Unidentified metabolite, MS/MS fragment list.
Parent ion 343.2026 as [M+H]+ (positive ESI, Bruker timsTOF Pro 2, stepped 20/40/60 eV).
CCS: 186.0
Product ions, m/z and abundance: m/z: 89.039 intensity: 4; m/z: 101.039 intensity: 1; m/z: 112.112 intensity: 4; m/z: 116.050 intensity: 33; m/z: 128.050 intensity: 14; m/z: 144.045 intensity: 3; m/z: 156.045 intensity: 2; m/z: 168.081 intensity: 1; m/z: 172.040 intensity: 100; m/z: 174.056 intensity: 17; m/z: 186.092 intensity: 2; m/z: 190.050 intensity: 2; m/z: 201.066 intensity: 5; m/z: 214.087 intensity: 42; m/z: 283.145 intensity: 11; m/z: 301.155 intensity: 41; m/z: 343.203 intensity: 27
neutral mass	342.1943
precursor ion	C20H27N2O3+
fragments	301.155 C17H21N2O3+; 283.145 C17H19N2O2+; 214.087 C13H12NO2+; 201.066 C11H9N2O2+; 174.056 C10H8NO2+; 172.040 C10H6NO2+; 128.050 C9H6N+; 116.050 C8H6N+
neutral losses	C3H6 (propene) to 301.155
formula	C20H26N2O3
rdbe	9
groups	amide, alcohol, benzene ring, pyridine, piperidine
smiles	CCCOc1nc2ccccc2cc1C(=O)N1CCC(O)C(C)(C)C1
